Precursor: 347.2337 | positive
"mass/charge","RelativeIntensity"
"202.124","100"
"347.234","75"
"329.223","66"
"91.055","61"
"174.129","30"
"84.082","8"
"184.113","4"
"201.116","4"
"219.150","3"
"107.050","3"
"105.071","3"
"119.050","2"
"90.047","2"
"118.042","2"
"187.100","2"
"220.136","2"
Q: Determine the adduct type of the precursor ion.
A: [M+H]+
Q: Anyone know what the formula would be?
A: C20H30N2O3
Q: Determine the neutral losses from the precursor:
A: H2O (water) to 329.223
Q: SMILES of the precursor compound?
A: C1CC(O)(C(C)NCc2ccc(C(=O)N3CCCCC3)cc2)CCO1
Q: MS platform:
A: Bruker timsTOF Pro 2
Q: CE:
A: stepped 20/40/60 eV
Q: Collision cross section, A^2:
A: 197.2
